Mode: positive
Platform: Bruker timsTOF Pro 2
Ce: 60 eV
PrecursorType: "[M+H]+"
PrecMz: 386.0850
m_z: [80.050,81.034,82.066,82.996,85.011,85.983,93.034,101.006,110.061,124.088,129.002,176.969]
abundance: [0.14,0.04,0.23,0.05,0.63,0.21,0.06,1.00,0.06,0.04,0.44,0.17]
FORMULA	C15H19N3O5S2
GROUPS	methoxy, sulfonamide, thiophene
SMILES	O(C)c1ccsc1S(=O)(=O)NCC1CCC(c2nc(C3CC3)no2)O1
